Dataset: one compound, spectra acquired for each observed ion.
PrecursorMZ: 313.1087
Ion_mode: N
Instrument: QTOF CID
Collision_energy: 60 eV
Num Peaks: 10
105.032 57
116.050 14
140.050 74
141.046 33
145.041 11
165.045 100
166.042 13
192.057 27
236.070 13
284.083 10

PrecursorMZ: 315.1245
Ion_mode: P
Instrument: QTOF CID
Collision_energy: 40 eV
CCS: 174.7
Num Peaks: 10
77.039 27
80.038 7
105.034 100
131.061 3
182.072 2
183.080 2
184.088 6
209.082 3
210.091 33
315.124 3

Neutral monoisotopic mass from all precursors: 314.1160 from 313.1087 as [M-H]-, 314.1172 from 315.1245 as [M+H]+.
Q: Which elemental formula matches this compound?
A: C19H14N4O
Q: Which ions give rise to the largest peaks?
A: from the [M-H]- precursor, 236.070 C13H8N4O-, 192.057 C12H6N3-, 105.032 C7H5O-
Q: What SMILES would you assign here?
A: O=C(Nc1c(-c2ccccc2)nc2ncccn12)c1ccccc1
Q: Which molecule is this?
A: N-{2-phenylimidazo[1,2-a]pyrimidin-3-yl}benzamide
